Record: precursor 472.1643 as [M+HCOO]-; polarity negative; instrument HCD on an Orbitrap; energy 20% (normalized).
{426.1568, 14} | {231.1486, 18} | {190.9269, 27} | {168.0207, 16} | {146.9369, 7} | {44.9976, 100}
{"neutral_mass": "427.1663", "formula": "C23H26ClN3O3", "precursor_ion": "C24H27ClN3O5-", "rdbe": "12", "class": "Organoheterocyclic compounds / Benzoxazines", "smiles": "CC(NC(=O)C1CCN(C(=O)N2CCOc3ccc(Cl)cc32)CC1)c1ccccc1", "name": "1-(6-CHLORO-3,4-DIHYDRO-2H-1,4-BENZOXAZINE-4-CARBONYL)-N-(1-PHENYLETHYL)PIPERIDINE-4-CARBOXAMIDE"}
